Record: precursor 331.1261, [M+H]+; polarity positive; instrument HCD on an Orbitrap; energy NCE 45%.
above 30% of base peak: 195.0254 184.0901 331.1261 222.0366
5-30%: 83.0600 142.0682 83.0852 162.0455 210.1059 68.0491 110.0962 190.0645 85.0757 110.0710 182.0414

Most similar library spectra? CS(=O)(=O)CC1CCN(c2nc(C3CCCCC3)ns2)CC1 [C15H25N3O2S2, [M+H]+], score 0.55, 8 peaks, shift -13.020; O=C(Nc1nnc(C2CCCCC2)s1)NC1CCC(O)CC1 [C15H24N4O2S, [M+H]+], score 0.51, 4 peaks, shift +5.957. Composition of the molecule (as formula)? C13H22N4O2S2. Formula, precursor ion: C13H23N4O2S2+. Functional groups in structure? sulfonamide, piperazine. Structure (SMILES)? CS(=O)(=O)N1CCN(c2nc(C3CCCCC3)ns2)CC1.
